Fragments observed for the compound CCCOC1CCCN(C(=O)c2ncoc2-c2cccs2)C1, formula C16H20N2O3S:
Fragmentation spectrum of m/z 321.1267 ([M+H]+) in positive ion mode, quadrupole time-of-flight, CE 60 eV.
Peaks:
m/z 78.0343, intensità 3
m/z 94.9958, intensità 21
m/z 110.9908, intensità 35
m/z 122.0068, intensità 100
m/z 122.9908, intensità 3
m/z 124.0027, intensità 5
m/z 150.0017, intensità 12
m/z 177.9967, intensità 5
Collision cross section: 168.8
